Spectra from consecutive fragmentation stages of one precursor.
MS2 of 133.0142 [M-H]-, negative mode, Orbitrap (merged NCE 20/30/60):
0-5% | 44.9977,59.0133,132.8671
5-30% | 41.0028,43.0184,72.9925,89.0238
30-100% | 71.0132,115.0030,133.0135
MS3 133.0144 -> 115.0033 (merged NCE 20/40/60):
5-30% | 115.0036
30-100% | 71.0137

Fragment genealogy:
C4H5O5- -(H2O)-> C4H3O4-
Identify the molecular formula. C4H6O5
How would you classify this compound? Beta hydroxy acids and derivatives
Best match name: malic acid
SMILES: O=C(O)CC(O)C(=O)O
